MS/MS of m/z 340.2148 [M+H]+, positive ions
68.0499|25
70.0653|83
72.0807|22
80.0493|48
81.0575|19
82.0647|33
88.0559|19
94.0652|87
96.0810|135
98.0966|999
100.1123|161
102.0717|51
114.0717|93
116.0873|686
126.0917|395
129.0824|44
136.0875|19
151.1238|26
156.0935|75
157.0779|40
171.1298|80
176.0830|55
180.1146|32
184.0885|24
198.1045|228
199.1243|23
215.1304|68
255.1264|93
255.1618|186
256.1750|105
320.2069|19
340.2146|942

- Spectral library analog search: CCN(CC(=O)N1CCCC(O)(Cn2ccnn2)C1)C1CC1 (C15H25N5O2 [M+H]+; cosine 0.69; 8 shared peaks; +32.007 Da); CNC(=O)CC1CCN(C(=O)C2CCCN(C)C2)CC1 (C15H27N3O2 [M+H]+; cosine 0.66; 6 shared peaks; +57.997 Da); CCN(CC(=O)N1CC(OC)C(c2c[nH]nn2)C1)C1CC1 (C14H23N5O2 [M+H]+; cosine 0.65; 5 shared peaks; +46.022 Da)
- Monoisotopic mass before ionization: 339.2071
- Possible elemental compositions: C16H26FN5O2 (+1.4 ppm), C13H27F2N5O3 (-2.0 ppm), C16H29N5OS (-5.2 ppm); 21 CHNOPSFCl formulas within 10 ppm
- Chemical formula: C16H26FN5O2
- Annotate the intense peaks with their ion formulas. 255.1264 C11H16FN4O2+; 198.1045 C9H13FN3O+; 126.0917 C7H12NO+; 116.0873 C6H11FN+; 114.0717 C6H9FN+; 100.1123 C6H14N+; 98.0966 C6H12N+; 96.0810 C6H10N+
- If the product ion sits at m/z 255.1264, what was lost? C5H11N
- Which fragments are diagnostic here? 70.0653 = pyrrolinium (proline/pyrrolidine immonium)
- functional_groups: amide, tertiary amine, pyrrolidine
- Annotation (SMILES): c1(C)nc(CN2CC(F)CC2CNC(=O)CN(CC)C2CC2)no1
- Instrument: Bruker timsTOF Pro 2
- CE: 20/40/60 eV combined
- Collision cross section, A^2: 177.4
